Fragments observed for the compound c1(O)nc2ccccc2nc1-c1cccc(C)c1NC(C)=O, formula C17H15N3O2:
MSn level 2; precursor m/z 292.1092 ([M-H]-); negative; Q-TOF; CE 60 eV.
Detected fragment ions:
(115.030, 5) [C7H3N2-] (117.046, 2) [C7H5N2-] (217.066, 10) (222.103, 8) [C14H12N3-] (231.080, 35) (232.088, 100) [C15H10N3-] (248.082, 2) [C15H10N3O-]
CCS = 171.4
